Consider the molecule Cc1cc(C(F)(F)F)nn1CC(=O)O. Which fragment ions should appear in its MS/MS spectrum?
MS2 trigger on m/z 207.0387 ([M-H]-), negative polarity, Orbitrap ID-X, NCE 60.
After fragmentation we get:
[
50.003 : 3
68.995 : 100 = CF3-
76.019 : 9 = C5H2N-
123.005 : 4
123.036 : 6 = C6H4FN2-
143.011 : 3
143.042 : 12 = C6H5F2N2-
]
